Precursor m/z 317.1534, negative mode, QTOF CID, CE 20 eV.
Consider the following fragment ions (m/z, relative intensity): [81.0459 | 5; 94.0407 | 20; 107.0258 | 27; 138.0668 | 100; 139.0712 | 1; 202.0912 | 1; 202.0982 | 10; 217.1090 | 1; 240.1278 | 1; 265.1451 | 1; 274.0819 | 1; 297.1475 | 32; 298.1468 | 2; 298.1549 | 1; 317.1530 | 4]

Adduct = [M-H]-
Formula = C15H19FN6O
Smiles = CN(CC1CC(F)CN1c1ccncn1)C(=O)Cc1ccn[nH]1
Name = N-{[(2S,4S)-4-fluoro-1-(pyrimidin-4-yl)pyrrolidin-2-yl]methyl}-N-methyl-2-(1H-pyrazol-5-yl)acetamide
